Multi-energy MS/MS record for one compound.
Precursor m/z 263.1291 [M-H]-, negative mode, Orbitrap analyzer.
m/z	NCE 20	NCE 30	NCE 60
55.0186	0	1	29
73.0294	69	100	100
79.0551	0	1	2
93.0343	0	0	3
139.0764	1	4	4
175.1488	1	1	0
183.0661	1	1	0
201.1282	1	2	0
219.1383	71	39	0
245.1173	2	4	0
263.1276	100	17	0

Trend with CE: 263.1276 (C15H19O4-) dominant early, 73.0294 (C3H5O2-) dominant late.
{"formula": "C15H20O4", "smiles": "CC1=CC2OC(=O)C(C)C2CCC(C(=O)O)=CCC1"}
